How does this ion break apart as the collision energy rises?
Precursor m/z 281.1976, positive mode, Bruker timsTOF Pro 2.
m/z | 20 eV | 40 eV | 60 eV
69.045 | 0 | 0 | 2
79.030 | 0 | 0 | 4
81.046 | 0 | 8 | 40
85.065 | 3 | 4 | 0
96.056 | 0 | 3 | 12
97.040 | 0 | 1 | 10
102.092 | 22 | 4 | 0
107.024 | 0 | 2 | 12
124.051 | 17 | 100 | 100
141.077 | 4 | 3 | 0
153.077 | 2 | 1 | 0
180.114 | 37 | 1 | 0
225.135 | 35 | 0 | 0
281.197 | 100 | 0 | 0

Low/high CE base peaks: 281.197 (C14H25N4O2+) / 124.051 (C5H6N3O+).
Question: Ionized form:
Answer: [M+H]+
Question: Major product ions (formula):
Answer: 225.135 C10H17N4O2+; 180.114 C9H14N3O+; 124.051 C5H6N3O+; 107.024 C5H3N2O+; 102.092 C5H12NO+; 96.056 C4H6N3+; 81.046 C4H5N2+
Question: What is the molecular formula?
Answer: C14H24N4O2
Question: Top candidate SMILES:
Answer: CCC(C)n1ncc(NC(=O)NC2CCOCC2)c1C
